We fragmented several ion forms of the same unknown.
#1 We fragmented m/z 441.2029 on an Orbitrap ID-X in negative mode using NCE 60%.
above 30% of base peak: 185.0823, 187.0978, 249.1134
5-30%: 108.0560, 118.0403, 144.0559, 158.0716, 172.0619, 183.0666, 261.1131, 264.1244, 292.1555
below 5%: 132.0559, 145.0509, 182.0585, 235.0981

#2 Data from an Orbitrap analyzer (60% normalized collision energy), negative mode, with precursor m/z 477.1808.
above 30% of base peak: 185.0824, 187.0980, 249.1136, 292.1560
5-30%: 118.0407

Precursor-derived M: 442.2102 from 441.2029 as [M-H]-; 442.2114 from 477.1808 as [M+Cl]-.
Formula	C25H26N6O2
Fragments	from the [M+Cl]- precursor, 292.1560 C17H18N5-, 249.1136 C15H13N4-, 187.0980 C10H11N4-, 185.0824 C10H9N4-, 118.0407 C6H4N3-
Smiles	COc1ccc(NC(=O)N2CCC3(C2)Nc2cccnc2N=C3NCc2ccccc2)cc1
